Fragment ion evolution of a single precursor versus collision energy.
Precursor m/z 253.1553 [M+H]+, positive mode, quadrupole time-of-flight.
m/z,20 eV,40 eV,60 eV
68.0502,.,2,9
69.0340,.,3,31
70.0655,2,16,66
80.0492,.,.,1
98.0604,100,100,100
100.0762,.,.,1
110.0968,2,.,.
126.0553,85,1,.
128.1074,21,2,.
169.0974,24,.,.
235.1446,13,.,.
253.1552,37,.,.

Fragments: 235.1446 C13H19N2O2+; 169.0974 C8H13N2O2+; 128.1074 C7H14NO+; 126.0553 C6H8NO2+; 98.0604 C5H8NO+; 70.0655 C4H8N+; 69.0340 C4H5O+
Formula: C13H20N2O3
Smiles: O=C1CCCN1CC(=O)N1CCOCC2(CC2)C1
Name: 1-(2-{5-oxa-8-azaspiro[2.6]nonan-8-yl}-2-oxoethyl)pyrrolidin-2-one
